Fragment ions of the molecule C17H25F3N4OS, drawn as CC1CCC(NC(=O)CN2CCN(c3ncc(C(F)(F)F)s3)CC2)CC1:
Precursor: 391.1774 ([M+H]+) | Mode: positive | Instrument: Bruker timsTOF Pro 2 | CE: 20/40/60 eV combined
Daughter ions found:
80.0501 0.040
82.0657 0.153 [C5H8N+]
168.0092 0.070
178.9892 0.034 [C5H2F3N2S+]
193.0048 0.027 [C6H4F3N2S+]
195.0202 0.532 [C6H6F3N2S+]
207.0202 0.044 [C7H6F3N2S+]
221.0358 0.286 [C8H8F3N2S+]
235.0395 0.027
250.0625 1.000 [C9H11F3N3S+]
371.1719 0.034 [C17H25F2N4OS+]
391.1785 0.904 [C17H26F3N4OS+]
Collision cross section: 202.4
